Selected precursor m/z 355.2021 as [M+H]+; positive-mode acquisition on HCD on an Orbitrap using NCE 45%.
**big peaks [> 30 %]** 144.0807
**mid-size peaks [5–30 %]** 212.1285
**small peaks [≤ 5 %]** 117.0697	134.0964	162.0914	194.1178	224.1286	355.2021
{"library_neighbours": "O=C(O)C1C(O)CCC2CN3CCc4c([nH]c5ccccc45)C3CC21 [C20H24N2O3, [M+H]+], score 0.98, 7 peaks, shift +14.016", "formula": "C21H26N2O3", "precursor_ion": "C21H27N2O3+", "np_class": "Alkaloids / Tryptophan alkaloids / Yohimbine-like alkaloids", "name": ".beta.-Yohimbine", "smiles": "COC(=O)C1C(O)CCC2CN3CCc4c([nH]c5ccccc45)C3CC21", "main_family": "Apocynaceae"}
